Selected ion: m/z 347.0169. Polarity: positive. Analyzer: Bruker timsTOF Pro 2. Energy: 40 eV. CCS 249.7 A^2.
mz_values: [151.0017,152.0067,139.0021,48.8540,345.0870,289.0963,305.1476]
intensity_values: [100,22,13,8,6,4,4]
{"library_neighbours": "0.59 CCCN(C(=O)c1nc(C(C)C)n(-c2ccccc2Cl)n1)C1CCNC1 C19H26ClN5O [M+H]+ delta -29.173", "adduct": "[M+H]+", "candidate_formulas": "C12H11FN2O5S2 (+0.8 ppm), C11H6F3N4O4P (+5.1 ppm), C19H10Cl2F2 (-9.1 ppm), C20H8Cl2N2 (+9.2 ppm); 140 CHNOPSFCl formulas within 10 ppm", "formula": "C12H11FN2O5S2", "smiles": "NC(=O)CC(NS(=O)(=O)c1cc2cc(F)ccc2s1)C(=O)O"}
